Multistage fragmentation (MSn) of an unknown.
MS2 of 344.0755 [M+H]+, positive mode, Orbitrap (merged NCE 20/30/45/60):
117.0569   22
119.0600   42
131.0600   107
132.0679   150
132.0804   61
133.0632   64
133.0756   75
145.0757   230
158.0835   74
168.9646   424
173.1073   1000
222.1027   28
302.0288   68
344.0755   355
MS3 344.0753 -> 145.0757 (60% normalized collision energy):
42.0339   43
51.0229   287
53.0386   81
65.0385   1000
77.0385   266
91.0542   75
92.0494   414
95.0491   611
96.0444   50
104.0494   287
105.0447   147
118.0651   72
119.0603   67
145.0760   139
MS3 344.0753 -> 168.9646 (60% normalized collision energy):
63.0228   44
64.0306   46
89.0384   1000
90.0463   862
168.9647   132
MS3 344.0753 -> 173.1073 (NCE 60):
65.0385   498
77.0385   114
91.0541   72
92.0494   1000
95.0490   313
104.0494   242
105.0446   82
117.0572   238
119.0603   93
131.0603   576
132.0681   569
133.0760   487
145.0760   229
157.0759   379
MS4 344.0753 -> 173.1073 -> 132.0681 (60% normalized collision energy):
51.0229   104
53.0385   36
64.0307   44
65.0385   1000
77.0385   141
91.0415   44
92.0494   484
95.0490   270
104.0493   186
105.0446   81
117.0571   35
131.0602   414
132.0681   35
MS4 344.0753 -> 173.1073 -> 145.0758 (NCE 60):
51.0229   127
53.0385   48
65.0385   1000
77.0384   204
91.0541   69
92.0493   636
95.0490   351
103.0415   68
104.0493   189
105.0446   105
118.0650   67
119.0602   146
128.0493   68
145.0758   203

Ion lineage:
C17H19BrN3+ -(C8H10BrN)-> C9H9N2+
C17H19BrN3+ -(C10H13N3)-> C7H6Br+
C17H19BrN3+ -(C6H6BrN)-> C11H13N2+ -(C3H5)-> C8H8N2+
C17H19BrN3+ -(C6H6BrN)-> C11H13N2+ -(C2H4)-> C9H9N2+
1. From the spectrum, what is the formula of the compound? C17H18BrN3
2. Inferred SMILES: CCCn1c(CNc2ccc(Br)cc2)nc2ccccc21
